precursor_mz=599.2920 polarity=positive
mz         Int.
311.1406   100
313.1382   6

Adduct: [2M+Na]+
Formula: C13H24N2O3S
Instrument: Bruker timsTOF Pro 2
Collision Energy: 40 eV
Ccs: 236.1
